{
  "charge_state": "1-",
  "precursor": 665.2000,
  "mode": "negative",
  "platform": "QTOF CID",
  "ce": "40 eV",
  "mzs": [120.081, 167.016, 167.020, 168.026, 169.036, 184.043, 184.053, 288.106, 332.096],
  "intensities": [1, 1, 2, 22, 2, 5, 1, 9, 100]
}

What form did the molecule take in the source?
[2M-H]-
What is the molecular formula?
C17H19NO4S
What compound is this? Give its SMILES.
Cc1cccc(N(C)S(=O)(=O)c2ccc(CCC(=O)O)cc2)c1
